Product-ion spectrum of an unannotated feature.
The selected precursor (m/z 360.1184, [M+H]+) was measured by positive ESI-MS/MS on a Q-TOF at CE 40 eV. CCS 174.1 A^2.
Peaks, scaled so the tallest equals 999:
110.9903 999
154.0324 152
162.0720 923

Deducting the [M+H]+ adduct from the precursor gives 360.1184 - 1.0073 = 359.1111 Da.
Taking C18H18FN3O2S from the 93 candidates at 10 ppm (+2.1 ppm error, RDBE 11).
Here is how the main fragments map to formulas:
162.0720 C10H9FN+, loss of C8H10N2O2S
154.0324 C7H8NOS+, loss of C11H11FN2O
110.9903 C5H3OS+, loss of C13H16FN3O
Cleaved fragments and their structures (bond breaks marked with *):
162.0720 *CCc1c[nH]c2cc(F)ccc12
154.0324 *C(C)NC(=O)c1cccs1
110.9903 *C(=O)c1cccs1
This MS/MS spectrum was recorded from CC(NC(=O)c1cccs1)C(=O)NCCc1c[nH]c2cc(F)ccc12, which has the formula C18H18FN3O2S.
